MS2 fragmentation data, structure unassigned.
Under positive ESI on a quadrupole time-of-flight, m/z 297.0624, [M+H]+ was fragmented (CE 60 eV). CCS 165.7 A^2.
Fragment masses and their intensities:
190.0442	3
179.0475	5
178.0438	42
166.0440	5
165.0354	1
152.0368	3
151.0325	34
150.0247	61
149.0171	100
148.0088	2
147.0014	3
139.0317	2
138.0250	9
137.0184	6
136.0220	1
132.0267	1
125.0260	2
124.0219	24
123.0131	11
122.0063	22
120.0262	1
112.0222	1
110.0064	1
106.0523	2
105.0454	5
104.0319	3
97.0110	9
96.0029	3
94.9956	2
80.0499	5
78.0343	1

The [M+H]+ assignment implies a neutral mass of 297.0624 - 1.0073 = 296.0551 Da.
Mass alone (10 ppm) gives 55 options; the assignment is C12H10F2N4OS, error +2.7 ppm, RDBE 9.
Taking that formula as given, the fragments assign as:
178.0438 C8H8N3S+, loss of C4H3F2NO
151.0325 C7H7N2S+, loss of C5H4F2N2O
150.0247 C7H6N2S+, loss of C5H5F2N2O
149.0171 C7H5N2S+, loss of C5H6F2N2O
Solution: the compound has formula C12H10F2N4OS and SMILES C(F)(F)c1cc(CNc2ncnc3scc(C)c23)no1.
